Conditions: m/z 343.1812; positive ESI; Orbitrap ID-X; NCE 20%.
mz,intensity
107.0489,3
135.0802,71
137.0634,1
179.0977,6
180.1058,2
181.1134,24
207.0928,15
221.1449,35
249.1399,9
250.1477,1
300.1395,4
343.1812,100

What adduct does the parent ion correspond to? [M+H]+. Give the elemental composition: C20H23FN2O2. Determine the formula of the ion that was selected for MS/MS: C20H24FN2O2+. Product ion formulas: 300.1395 C18H19FNO2+; 249.1399 C14H18FN2O+; 221.1449 C13H18FN2+; 207.0928 C11H12FN2O+; 181.1134 C10H14FN2+; 179.0977 C10H12FN2+; 135.0802 C9H11O+. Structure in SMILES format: CCC(Oc1ccccc1)C(=O)N1CCN(c2ccc(F)cc2)CC1.
